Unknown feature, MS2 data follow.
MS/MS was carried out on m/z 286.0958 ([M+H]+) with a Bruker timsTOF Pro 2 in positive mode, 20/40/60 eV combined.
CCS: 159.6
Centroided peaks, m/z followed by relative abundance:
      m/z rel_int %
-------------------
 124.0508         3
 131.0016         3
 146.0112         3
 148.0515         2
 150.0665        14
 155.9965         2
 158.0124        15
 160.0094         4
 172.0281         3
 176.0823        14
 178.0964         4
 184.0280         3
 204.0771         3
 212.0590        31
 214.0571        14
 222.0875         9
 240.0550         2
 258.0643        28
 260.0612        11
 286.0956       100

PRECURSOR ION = C12H17ClN3O3+
FRAGMENTS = 258.0643 C10H13ClN3O3+, 212.0590 C9H11ClN3O+, 158.0124 C5H5ClN3O+
NEUTRAL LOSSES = C2H4 (ethylene) to 258.0643, C3H6O2 (C3H6O2 (methyl acetate or propionic acid)) to 212.0590
FORMULA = C12H16ClN3O3
SMILES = C(C)OC(=O)C1CCCN(c2cn[nH]c(=O)c2Cl)C1
